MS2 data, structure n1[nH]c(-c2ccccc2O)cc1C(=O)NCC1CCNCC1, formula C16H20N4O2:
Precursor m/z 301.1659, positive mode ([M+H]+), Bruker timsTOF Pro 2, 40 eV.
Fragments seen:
| m/z | rel. int. | ion |
|---|---|---|
| 98.097 | 680 | C6H12N+ |
| 103.055 | 23 |  |
| 131.051 | 52 |  |
| 132.046 | 52 |  |
| 186.067 | 27 | C10H8N3O+ |
| 187.051 | 999 | C10H7N2O2+ |
Collision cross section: 177.5
